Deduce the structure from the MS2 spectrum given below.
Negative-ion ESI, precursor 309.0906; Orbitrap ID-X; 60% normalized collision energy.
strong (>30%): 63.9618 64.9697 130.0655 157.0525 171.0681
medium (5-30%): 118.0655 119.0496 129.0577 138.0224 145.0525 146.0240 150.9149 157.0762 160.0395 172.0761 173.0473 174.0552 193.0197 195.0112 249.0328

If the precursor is [M-H]-, then M = 309.0906 + 1.0073 = 310.0979 Da.
Candidates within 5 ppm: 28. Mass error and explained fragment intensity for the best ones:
C9H19ClN6O2S 0.0 ppm, 75%
C8H19N6O3PS +0.6 ppm, 95%
C14H18N2O4S -2.7 ppm, 99%
C12H12F2N6O2 -3.6 ppm, 68%
Record: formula C14H18N2O4S; mass accuracy -2.7 ppm; RDBE 7; chosen by fragment support.
Interpretation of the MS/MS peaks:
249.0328 C11H9N2O3S-, loss of C3H8O
195.0112 C9H7O3S-, loss of C5H10N2O
193.0197 C9H7NO2S-, loss of C5H10NO2
172.0761 C11H10NO-, loss of C3H7NO3S
138.0224 C3H8NO3S-, loss of C11H9NO
130.0655 C9H8N-, loss of C5H9NO4S
129.0577 C9H7N-, loss of C5H10NO4S
64.9697 HO2S-, loss of C14H16N2O2
63.9618 O2S-, loss of C14H17N2O2
Parts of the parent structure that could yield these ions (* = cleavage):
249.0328 *NS(=O)(=O)c1ccc(-c2c(C)noc2C)cc1
172.0761 *c1ccc(-c2c(C)noc2C)cc1
138.0224 *S(=O)(=O)NCCOC
Output: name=4-(3,5-DIMETHYL-1,2-OXAZOL-4-YL)-N-(2-METHOXYETHYL)BENZENE-1-SULFONAMIDE; formula=C14H18N2O4S; smiles=COCCNS(=O)(=O)c1ccc(-c2c(C)noc2C)cc1
